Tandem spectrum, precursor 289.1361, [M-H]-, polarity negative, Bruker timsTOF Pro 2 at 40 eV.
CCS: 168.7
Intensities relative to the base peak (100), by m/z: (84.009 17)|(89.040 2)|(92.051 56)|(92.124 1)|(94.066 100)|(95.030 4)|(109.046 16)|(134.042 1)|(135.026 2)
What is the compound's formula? C16H19FN2O2
Best-matching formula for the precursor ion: C16H18FN2O2-
Assigned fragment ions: 94.066 C6H8N-, 92.051 C6H6N-, 84.009 C3H2NO2-
Name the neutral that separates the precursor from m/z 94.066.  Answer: C10H10FNO2
Structure, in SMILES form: N#CC1(C(=O)NC(CO)Cc2ccc(F)cc2)CCCC1
